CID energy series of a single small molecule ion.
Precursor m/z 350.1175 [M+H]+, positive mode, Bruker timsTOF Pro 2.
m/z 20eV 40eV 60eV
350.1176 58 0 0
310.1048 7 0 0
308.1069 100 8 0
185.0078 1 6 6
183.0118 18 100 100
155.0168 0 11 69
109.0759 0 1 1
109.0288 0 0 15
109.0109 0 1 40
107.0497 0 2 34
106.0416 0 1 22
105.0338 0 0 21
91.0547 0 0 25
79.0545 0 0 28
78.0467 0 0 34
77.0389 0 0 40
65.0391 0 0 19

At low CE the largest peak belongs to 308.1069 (C14H18N3O3S+); by high CE, 183.0118 (C8H7O3S+) is largest.
fragments	308.1069 C14H18N3O3S+, 183.0118 C8H7O3S+, 155.0168 C7H7O2S+, 109.0109 C6H5S+, 107.0497 C7H7O+, 106.0416 C5H4N3+, 105.0338 C7H5O+, 79.0545 C6H7+
formula	C16H19N3O4S
smiles	Cc1nc(C2CCCN(C(=O)c3cccc(S(C)(=O)=O)c3)C2)no1
